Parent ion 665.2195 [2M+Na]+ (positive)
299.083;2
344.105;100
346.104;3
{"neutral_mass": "321.1147", "formula": "C15H19N3O3S", "rdbe": "8", "instrument": "Bruker timsTOF Pro 2", "collision_energy": "20/40/60 eV combined", "ccs": "255.2"}
